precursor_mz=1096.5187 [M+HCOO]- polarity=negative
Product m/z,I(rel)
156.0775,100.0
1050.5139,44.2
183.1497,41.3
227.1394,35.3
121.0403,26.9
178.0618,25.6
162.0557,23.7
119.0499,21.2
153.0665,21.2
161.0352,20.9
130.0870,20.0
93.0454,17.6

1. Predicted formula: C52H69N13O11
2. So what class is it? Carboxylic acids and derivatives / Amino acids, peptides, and analogues
3. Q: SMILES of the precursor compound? N(C(=O)C(CCCCNC(=O)C(CCCN=C(N)N)NC(=O)OCc1ccccc1)NC(=O)C(Cc1ccc(O)cc1)NC(=O)c1cccnc1)C(Cc1cnc[nH]1)C(=O)N1CCCC1C(=O)NC(C(=O)O)C(C)CC
4. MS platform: Orbitrap ID-X
5. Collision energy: merged NCE 15/20/60
